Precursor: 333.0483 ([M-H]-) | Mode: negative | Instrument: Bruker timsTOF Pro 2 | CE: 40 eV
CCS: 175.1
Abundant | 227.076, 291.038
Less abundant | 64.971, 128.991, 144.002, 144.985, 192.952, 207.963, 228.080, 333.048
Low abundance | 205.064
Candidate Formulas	C13H16ClFN2O3S (+0.5 ppm), C9H15FO12 (+2.5 ppm), C8H12Cl2N10O (-5.0 ppm), C15H14ClF3O3 (-8.3 ppm); 109 CHNOPSFCl formulas within 10 ppm
Formula	C13H16ClFN2O3S
Fragments	291.038 C11H13ClFN2O2S-, 128.991 C6H3ClF-, 64.971 HO2S-
Neutral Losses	C2H2O (ketene) to 291.038
Rdbe	6
Groups	amide, sulfonamide, benzene ring, pyrrolidine, aryl fluoride, aryl chloride
Smiles	CC(=O)N1CCC(CNS(=O)(=O)c2cc(F)cc(Cl)c2)C1
